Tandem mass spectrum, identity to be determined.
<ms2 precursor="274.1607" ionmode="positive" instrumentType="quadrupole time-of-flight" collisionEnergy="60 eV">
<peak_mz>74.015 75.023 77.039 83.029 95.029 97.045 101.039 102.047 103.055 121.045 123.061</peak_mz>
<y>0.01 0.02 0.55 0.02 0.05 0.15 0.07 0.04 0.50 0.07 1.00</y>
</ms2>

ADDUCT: [M+H-NH3]+
FORMULA: C17H23FN2O
GROUPS: amide; primary amine; benzene ring; aryl fluoride
SMILES: Cc1cc(F)ccc1CN(C)C(=O)C1CC2CC(N)C2C1
